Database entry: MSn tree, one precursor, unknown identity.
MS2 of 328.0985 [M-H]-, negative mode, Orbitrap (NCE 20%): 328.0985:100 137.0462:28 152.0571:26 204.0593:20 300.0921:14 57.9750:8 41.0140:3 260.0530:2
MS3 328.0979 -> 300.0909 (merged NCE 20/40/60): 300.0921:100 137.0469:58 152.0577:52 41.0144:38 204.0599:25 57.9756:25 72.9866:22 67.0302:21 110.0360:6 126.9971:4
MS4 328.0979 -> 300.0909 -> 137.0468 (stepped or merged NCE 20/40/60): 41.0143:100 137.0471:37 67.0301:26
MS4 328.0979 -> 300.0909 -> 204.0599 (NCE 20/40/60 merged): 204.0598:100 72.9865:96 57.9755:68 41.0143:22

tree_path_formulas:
C14H14N7OS- -(N2)-> C14H14N5OS- -(C4H4N2O)-> C10H10N3S-
1. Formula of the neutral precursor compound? C14H15N7OS
2. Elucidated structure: CC(C(=O)Nc1nnc(CCc2ccccc2)s1)n1cnnn1
